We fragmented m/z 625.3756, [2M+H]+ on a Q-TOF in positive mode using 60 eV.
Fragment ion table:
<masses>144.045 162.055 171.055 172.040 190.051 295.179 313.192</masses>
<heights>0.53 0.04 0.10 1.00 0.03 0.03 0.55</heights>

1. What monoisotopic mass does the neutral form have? 312.1838
2. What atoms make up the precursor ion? C38H49N4O4+
3. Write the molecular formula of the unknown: C19H24N2O2
4. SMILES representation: C(CNC(=O)c1cc2ccccc2c(=O)[nH]1)CC1CCCCC1
